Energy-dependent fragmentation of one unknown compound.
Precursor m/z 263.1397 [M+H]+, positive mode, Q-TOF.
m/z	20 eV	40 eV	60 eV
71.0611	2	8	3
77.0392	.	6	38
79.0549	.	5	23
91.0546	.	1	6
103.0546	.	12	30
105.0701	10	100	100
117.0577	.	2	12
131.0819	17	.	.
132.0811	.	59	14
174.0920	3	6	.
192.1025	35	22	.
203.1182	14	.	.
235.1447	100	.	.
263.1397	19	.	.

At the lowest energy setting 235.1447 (C13H19N2O2+) is the base peak; at the highest, 105.0701 (C8H9+) is.
formula: C14H18N2O3
smiles: Cc1ccccc1C1C(=O)NCCN1CCC(=O)O
